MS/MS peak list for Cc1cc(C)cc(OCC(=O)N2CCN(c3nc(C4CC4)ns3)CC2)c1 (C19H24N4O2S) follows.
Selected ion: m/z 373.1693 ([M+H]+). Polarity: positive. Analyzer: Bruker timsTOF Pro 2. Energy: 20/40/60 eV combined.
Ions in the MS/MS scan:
79.055 | 0.028 "C6H7+",
100.015 | 0.087,
105.070 | 0.136 "C8H9+",
127.033 | 0.041 "C5H7N2S+",
135.081 | 0.144 "C9H11O+",
142.044 | 0.035 "C5H8N3S+",
154.044 | 0.163 "C6H8N3S+",
166.044 | 0.030 "C7H8N3S+",
167.051 | 0.067,
168.059 | 0.060 "C7H10N3S+",
209.086 | 0.031 "C9H13N4S+",
211.102 | 0.056 "C9H15N4S+",
223.102 | 0.032 "C10H15N4S+",
373.171 | 1.000 "C19H25N4O2S+"
